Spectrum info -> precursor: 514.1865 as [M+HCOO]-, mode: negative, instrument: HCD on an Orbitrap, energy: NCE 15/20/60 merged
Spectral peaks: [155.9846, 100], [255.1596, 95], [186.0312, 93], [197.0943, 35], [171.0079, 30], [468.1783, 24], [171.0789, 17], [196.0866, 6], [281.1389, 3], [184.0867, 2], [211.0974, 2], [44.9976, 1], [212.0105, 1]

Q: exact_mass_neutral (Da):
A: 469.1881
Q: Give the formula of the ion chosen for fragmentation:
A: C25H29ClN5O5-
Q: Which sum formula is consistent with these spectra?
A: C24H28ClN5O3
Q: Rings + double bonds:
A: 13
Q: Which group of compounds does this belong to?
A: Diazinanes / Piperazines
Q: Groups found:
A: methoxy, tertiary amine, urea, benzene ring, pyridine, piperazine, aryl chloride
Q: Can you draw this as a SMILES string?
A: COc1cc(OC)c(NC(=O)Nc2ccc3nc(N4CCN(C)CC4)cc(C)c3c2)cc1Cl
